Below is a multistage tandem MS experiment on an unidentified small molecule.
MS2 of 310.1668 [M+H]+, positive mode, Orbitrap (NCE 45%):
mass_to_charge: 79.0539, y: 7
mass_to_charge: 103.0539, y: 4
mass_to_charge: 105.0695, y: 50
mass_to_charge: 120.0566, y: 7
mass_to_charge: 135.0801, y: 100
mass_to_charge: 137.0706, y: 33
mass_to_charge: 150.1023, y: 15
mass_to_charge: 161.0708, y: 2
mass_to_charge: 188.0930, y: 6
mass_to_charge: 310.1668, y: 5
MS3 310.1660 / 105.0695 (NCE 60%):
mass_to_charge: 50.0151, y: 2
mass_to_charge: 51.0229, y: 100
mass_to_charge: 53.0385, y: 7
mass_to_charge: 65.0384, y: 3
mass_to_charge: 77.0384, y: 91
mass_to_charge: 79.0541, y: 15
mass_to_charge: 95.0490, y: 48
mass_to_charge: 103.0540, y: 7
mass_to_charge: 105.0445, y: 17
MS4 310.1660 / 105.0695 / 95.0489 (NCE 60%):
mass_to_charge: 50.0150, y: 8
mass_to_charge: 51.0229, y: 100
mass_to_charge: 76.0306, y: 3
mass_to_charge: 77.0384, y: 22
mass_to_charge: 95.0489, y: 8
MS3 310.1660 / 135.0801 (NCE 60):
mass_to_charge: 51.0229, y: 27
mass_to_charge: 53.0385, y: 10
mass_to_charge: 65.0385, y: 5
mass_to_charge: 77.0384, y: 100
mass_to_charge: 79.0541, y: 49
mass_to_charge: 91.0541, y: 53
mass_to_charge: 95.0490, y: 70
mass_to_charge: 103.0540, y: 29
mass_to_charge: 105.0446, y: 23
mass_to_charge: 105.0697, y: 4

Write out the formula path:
C17H20N5O+, minus C9H11N5O gives C8H9+
C17H20N5O+, minus C8H9N5 gives C9H11O+
Q: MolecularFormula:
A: C17H19N5O
Q: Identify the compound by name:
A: N-[2-(2-methoxyphenyl)ethyl]-6-(4-methyl-1H-pyrazol-1-yl)pyrimidin-4-amine
Q: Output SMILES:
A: COc1ccccc1CCNc1cc(-n2cc(C)cn2)ncn1
